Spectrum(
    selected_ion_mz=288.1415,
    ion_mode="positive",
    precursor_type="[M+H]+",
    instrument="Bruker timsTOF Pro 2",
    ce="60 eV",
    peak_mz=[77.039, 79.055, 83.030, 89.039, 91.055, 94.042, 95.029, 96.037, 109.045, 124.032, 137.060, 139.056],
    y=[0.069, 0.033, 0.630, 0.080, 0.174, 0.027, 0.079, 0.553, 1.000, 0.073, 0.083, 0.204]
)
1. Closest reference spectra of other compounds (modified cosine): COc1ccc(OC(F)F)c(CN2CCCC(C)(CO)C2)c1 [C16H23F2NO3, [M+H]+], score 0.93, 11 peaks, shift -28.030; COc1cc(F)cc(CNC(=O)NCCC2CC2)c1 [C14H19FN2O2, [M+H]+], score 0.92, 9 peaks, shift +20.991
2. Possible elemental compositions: C7H19F2N7OS (+0.8 ppm), C14H19F2NO3 (+3.2 ppm), C12H21F4NS (+4.0 ppm), C9H17F4N5O (-9.4 ppm); 22 CHNOPSFCl formulas within 10 ppm
3. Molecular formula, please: C14H19F2NO3
4. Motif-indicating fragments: 91.055 = benzyl/tropylium; 77.039 = phenyl
5. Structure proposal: c1(OC(F)F)ccc(OC)cc1CNC1CCC(O)C1
6. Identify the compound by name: (1R,3S)-3-({[2-(difluoromethoxy)-5-methoxyphenyl]methyl}amino)cyclopentan-1-ol
